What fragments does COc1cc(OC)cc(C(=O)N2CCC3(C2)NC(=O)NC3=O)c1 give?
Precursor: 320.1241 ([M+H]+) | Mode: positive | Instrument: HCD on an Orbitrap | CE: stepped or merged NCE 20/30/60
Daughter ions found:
77.0385 3% = C6H5+;
79.0541 4% = C6H7+;
92.0256 2% = C6H4O+;
94.0412 2% = C6H6O+;
95.0491 11% = C6H7O+;
105.0446 2% = C6H5N2+;
107.0127 3% = C6H3O2+;
109.0647 4% = C7H9O+;
122.0362 35% = C7H6O2+;
125.0596 9% = C7H9O2+;
155.0702 22%;
165.0547 100% = C9H9O3+;
320.1243 2% = C15H18N3O5+
